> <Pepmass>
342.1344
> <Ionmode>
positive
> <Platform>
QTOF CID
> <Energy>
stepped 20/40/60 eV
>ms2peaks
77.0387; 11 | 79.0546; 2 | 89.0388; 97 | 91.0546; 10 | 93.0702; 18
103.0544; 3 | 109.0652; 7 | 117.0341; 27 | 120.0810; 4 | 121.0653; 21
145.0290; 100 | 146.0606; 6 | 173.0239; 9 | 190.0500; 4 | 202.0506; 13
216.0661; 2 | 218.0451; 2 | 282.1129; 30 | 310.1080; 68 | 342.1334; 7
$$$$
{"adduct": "[M+H]+", "neutral_mass": "341.1263", "precursor_ion": "C19H20NO5+", "fragments": "310.1080 C18H16NO4+; 282.1129 C17H16NO3+; 145.0290 C9H5O2+; 117.0341 C8H5O+; 89.0388 C7H5+", "neutral_losses": "CH4O (methanol) to 310.1080", "diagnostic_ions": "77.0387 = phenyl", "formula": "C19H19NO5", "rdbe": "11", "groups": "ester, amide, methoxy, benzene ring, piperidine", "smiles": "COC(=O)C1CC12CCN(C(=O)c1cc3ccccc3c(=O)o1)CC2"}
